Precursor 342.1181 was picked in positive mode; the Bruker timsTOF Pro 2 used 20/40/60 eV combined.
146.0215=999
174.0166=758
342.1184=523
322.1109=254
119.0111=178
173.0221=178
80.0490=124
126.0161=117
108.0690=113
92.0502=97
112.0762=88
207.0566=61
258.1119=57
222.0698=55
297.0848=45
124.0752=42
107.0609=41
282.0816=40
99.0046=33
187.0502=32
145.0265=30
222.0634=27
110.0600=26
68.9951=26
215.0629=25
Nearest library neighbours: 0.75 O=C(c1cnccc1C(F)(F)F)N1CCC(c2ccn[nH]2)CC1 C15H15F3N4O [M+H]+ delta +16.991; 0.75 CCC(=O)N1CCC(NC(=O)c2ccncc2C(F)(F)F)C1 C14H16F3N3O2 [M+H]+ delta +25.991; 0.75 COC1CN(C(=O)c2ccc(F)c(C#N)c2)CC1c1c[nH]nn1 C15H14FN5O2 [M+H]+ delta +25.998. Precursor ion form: [M+H]+. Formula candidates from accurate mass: C10H24N5O2PS2 (-0.2 ppm), C15H18F2N3O2P (+1.0 ppm), C14H14F3N5O2 (+2.5 ppm), C16H15N5O4 (-4.6 ppm), C11H15N7O6 (+7.2 ppm); 67 CHNOPSFCl formulas within 10 ppm. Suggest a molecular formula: C14H14F3N5O2. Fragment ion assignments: 322.1109 C14H14F2N5O2+; 174.0166 C7H3F3NO+; 146.0215 C6H3F3N+; 112.0762 C6H10NO+; 80.0490 C5H6N+. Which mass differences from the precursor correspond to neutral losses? FH (hydrogen fluoride) to 322.1109. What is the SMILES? COC1CN(C(=O)c2ccncc2C(F)(F)F)CC1c1c[nH]nn1.
